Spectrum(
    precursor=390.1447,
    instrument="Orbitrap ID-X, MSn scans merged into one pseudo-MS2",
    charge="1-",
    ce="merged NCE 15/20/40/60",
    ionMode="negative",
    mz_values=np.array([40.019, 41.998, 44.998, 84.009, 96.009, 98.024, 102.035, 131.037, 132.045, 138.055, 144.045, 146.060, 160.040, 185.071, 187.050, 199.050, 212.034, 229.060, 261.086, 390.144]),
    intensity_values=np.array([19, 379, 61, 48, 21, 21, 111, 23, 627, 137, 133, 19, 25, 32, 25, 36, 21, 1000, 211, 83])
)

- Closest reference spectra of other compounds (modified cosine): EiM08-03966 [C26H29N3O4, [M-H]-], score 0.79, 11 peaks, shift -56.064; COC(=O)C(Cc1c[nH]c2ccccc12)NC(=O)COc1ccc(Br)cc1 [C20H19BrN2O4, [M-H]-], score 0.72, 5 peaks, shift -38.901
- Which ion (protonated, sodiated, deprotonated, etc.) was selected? [M-H]-
- Formula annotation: C22H21N3O4
- Can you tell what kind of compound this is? Organic acids and derivatives / Carboxylic acids and derivatives
- Annotated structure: COC(=O)C(Cc1c[nH]c2ccccc12)NC(=O)CN1Cc2ccccc2C1=O
